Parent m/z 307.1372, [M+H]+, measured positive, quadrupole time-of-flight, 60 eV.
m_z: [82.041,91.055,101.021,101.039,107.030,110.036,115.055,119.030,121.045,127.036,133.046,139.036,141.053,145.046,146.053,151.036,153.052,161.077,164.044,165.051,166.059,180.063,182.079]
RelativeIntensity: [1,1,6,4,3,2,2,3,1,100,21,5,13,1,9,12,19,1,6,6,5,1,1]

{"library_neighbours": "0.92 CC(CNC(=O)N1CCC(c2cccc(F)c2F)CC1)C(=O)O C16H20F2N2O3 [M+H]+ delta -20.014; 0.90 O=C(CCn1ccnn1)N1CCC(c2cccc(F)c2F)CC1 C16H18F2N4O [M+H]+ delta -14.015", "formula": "C15H16F2N4O", "fragments": "166.059 C10H8F2+; 165.051 C10H7F2+; 164.044 C10H6F2+; 153.052 C9H7F2+; 151.036 C9H5F2+; 141.053 C8H7F2+; 139.036 C8H5F2+; 127.036 C7H5F2+", "rdbe": "9", "smiles": "O=C(Nc1cn[nH]c1)N1CCC(c2ccc(F)c(F)c2)CC1"}
